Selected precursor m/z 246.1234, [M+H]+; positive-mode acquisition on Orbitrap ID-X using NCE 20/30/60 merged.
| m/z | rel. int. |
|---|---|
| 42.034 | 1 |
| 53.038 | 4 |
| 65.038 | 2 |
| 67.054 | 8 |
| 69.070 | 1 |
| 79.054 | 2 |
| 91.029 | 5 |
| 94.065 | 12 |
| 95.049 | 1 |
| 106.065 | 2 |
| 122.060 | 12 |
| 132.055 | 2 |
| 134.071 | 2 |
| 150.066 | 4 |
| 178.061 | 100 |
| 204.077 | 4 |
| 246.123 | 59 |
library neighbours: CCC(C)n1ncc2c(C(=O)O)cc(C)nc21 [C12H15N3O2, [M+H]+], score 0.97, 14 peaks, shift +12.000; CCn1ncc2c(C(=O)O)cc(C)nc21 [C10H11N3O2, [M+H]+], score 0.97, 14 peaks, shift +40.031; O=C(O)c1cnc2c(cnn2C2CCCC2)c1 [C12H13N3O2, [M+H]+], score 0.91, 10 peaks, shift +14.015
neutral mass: 245.1164
candidate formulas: C13H15N3O2 (-1.2 ppm), C10H19ClF3N (+1.3 ppm), C8H15F4N3O (+4.1 ppm); 5 CHNOPSFCl formulas within 5 ppm
formula: C13H15N3O2
smiles: Cc1cc(C(=O)O)c2cnn(C3CCCC3)c2n1
